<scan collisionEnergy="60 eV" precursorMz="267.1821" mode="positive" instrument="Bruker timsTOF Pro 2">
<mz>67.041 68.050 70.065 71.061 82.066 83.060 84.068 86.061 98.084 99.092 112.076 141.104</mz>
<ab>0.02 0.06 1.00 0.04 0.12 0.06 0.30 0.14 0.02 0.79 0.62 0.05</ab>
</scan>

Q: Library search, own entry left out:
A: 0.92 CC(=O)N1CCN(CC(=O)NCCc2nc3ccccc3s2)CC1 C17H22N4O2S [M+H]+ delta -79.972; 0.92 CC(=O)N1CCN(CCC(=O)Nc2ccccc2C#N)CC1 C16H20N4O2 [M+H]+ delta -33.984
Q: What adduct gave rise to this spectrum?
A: [M+H]+
Q: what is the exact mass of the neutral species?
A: 266.1743
Q: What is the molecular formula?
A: C13H22N4O2
Q: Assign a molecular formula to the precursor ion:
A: C13H23N4O2+
Q: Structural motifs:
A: amide, tertiary amine, piperazine
Q: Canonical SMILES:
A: CC(=O)N1CCN(Cc2nnc(C(C)(C)C)o2)CC1
